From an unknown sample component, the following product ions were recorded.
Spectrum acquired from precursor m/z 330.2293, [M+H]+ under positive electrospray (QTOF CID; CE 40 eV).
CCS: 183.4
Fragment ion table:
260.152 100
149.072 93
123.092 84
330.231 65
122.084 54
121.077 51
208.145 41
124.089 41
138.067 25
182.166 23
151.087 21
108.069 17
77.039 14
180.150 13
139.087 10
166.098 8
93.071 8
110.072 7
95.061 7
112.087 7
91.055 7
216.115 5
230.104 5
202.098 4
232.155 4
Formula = C18H27N5O
Groups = amide, pyrazole
Smiles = CCc1nnc(C)cc1C(=O)Nc1cnn(CCC(C)C)c1CC
